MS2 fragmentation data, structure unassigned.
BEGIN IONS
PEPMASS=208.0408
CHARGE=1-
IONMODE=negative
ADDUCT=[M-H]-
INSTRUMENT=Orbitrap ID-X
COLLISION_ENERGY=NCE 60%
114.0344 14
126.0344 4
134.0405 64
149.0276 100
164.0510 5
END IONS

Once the [M-H]- adduct is accounted for, M = 208.0408 + 1.0073 = 209.0481 Da.
6 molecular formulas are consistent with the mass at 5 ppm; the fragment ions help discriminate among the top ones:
C5H9ClFN5O +0.5 ppm, 10%
C6H7N7S -1.4 ppm, 0%
C13H7NO2 +1.9 ppm, 10%
C10H8FNO3 -3.6 ppm, 100%
Alternative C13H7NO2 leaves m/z 134.0405 unexplained; C10H8FNO3 annotates it as C8H5FN-.
The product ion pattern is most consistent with C10H8FNO3 (mass error -3.6 ppm, RDBE 7).
How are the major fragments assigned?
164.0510 C9H7FNO-, loss of carbon dioxide (CO2)
149.0276 C8H4FNO-, loss of C2H3O2
134.0405 C8H5FN-, loss of C2H2O3
126.0344 C9H4N-, loss of CH3FO3
114.0344 C8H4N-, loss of C2H3FO3
Fragment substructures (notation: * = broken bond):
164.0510 *CN1C(=O)Cc2cc(F)ccc21
149.0276 *N1C(=O)Cc2cc(F)ccc21
Structure: C1(=O)Cc2cc(F)ccc2N1CC(=O)O (C10H8FNO3).
